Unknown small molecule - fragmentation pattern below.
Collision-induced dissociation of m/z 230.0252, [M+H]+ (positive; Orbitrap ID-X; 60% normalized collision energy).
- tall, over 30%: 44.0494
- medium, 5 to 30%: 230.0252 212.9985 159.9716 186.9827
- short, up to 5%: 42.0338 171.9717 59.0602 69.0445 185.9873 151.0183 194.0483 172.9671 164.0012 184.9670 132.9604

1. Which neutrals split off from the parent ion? H3N (ammonia) to 212.9985
2. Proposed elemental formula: C9H9Cl2N3
3. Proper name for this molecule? clonidine
4. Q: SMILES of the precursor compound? Clc1cccc(Cl)c1NC1=NCCN1
